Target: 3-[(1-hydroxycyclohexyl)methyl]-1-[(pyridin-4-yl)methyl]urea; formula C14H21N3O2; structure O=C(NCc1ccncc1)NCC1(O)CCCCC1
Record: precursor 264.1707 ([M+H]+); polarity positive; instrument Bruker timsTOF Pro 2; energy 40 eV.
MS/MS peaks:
135.0556 100 C7H7N2O+
107.0609 23 C6H7N2+
93.0579 13 C6H7N+
95.0861 13 C7H11+
80.0502 9 C5H6N+
112.1127 5 C7H14N+
151.0744 3
92.0500 2 C6H6N+
109.0761 2 C6H9N2+
